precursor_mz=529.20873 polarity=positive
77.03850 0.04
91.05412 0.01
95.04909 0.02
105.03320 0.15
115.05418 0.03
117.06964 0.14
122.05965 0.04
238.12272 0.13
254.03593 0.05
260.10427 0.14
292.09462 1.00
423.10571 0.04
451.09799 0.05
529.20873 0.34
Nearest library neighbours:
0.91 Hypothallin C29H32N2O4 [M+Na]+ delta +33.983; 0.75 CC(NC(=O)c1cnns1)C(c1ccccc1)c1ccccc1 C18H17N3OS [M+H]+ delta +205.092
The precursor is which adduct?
[M+Na]+
Neutral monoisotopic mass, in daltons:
506.2206
Top-ranked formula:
C32H30N2O4
Can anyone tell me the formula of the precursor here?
C32H30N2NaO4+
Give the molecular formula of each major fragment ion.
292.09462 C16H15NNaO3+, 260.10427 C16H15NNaO+, 105.03320 C7H5O+
Exam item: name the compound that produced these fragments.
Asperphenamate
Tentative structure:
O=C(NC(COC(=O)C(Cc1ccccc1)NC(=O)c1ccccc1)Cc1ccccc1)c1ccccc1
Natural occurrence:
Penicillium spathulatum, Begonia nantoensis and others
Instrument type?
Orbitrap ID-X, MSn scans merged into one pseudo-MS2
CE:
NCE 20/30/40/60 merged
